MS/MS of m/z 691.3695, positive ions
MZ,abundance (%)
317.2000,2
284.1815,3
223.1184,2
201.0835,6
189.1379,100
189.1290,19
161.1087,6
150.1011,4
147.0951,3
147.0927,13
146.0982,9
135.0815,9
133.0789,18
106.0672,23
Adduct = [2M+Na]+
Formula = C19H22N6
Smiles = CC1CN(C)c2ccccc2N(Cc2nnnn2-c2ccccc2)C1
Instrument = Bruker timsTOF Pro 2
Collision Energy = 60 eV
Ccs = 258.1
